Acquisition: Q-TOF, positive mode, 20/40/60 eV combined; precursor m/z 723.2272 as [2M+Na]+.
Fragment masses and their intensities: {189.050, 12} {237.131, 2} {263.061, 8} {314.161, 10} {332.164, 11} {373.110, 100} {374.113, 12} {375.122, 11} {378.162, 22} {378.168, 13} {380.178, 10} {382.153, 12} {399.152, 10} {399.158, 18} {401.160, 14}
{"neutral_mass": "350.1179", "formula": "C19H15FN4O2", "groups": "amide; lactam; benzene ring; pyrazole; aryl fluoride", "smiles": "c1(NC(=O)c2ccn(-c3ccccc3F)n2)ccc2c(c1)NC(=O)CC2"}
